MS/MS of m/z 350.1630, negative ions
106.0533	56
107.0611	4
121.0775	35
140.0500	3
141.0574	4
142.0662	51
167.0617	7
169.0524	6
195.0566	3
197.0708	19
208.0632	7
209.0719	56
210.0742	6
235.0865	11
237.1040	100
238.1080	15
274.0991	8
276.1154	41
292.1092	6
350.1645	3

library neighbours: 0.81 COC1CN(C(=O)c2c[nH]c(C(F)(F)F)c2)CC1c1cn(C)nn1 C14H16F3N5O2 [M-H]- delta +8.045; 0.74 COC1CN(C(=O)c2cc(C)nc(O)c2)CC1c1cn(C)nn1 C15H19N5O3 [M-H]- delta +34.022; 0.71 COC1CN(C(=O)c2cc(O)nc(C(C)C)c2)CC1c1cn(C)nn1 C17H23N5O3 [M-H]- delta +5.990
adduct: [M-H]-
candidate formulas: C19H21N5O2 (+2.1 ppm), C15H26FNO7 (+2.7 ppm), C16H25ClF3N3 (+3.9 ppm), C10H24F3N5O5 (-7.6 ppm); 40 CHNOPSFCl formulas within 10 ppm
formula: C19H21N5O2
precursor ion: C19H20N5O2-
fragments: 237.1040 C15H13N2O-, 209.0719 C13H9N2O-, 106.0533 C6H6N2-
smiles: COC1CN(C(=O)c2c[nH]cc2-c2ccccc2)CC1c1cn(C)nn1
instrument: Bruker timsTOF Pro 2
collision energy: 40 eV
ccs: 181.7
